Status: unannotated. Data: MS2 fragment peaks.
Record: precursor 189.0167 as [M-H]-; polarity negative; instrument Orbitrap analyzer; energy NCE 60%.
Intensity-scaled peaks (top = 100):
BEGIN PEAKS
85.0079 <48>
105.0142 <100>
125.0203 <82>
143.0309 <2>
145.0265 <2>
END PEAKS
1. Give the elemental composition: C8H5F3O2
2. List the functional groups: carboxylic acid; benzene ring; aryl fluoride
3. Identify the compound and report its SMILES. O=C(O)c1ccc(C(F)F)cc1F
